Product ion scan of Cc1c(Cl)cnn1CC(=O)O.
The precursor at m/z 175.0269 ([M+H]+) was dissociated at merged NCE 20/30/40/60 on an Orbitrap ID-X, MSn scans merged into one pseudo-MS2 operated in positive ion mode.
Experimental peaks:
intense (over 30%): 52.0182 / 129.0213 [C5H6ClN2+]. moderate (5 to 30%): 48.9840 / 60.9839 / 65.0385 / 67.0416 / 74.9996 / 87.9949 / 102.0105 / 175.0270 [C6H8ClN2O2+]. faint (up to 5%): 42.0339 / 61.9792 / 66.0338 [C4H4N+] / 93.0447 [C5H5N2+].
